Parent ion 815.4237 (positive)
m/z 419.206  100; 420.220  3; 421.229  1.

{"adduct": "[2M+Na]+", "formula": "C22H28N4O3", "instrument": "Bruker timsTOF Pro 2", "collision_energy": "40 eV", "ccs": "285.9"}
